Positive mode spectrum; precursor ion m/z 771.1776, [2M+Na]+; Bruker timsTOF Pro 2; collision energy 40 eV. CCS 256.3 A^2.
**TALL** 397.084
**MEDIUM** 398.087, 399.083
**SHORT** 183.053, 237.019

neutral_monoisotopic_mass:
374.0936
Write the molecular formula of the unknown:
C18H18N2O5S
Functional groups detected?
carboxylic acid; lactam; aniline nitrogen; sulfonamide; benzene ring
Putative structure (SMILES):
Cc1cc(C(=O)O)cc(S(=O)(=O)N2CC(=O)N(C)c3ccccc32)c1C
